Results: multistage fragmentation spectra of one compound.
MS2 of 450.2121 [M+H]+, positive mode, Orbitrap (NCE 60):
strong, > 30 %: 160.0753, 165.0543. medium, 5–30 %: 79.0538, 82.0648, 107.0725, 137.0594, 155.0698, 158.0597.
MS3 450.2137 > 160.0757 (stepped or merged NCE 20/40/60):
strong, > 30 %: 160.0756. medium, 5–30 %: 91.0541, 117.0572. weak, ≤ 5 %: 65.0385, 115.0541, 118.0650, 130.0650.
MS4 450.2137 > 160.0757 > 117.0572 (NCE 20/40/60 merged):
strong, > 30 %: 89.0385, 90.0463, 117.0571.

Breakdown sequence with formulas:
C24H28N5O4+ -(C14H18N4O3)-> C10H10NO+ -(C2H3O)-> C8H7N+
State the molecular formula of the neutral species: C24H27N5O4
Tentative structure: COc1ccc(C(=O)NC2CCN(C(=O)c3cn(-c4ccccc4C)nn3)CC2)cc1OC
